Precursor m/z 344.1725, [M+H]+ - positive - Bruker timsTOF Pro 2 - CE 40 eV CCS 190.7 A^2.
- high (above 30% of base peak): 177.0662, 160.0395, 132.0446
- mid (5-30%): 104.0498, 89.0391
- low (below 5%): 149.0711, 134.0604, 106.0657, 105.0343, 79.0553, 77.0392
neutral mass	343.1644
formula	C17H21N5O3
rdbe	10
groups	amide, urea, benzene ring, piperidine
name	({4-[4-(3-methyl-1,2,4-oxadiazol-5-yl)piperidine-1-carbonyl]phenyl}methyl)urea
smiles	Cc1noc(C2CCN(C(=O)c3ccc(CNC(N)=O)cc3)CC2)n1
